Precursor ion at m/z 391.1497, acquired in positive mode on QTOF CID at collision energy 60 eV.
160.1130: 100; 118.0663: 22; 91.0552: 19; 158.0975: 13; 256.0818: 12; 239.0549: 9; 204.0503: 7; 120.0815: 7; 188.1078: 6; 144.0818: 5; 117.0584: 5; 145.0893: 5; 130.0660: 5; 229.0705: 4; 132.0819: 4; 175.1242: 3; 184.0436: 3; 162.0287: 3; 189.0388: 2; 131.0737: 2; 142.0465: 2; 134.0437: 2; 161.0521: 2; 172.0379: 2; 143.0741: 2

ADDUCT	[M+H]+
FORMULA	C18H17F3N6O
FRAGMENTS	256.0818 C10H9F3N5+, 239.0549 C10H6F3N4+, 229.0705 C9H8F3N4+, 204.0503 C6H5F3N5+, 188.1078 C12H14NO+
RDBE	12
SMILES	c12ncnn1c(NC1CCCN(c3ccc(C)cc3)C1=O)cc(C(F)(F)F)n2
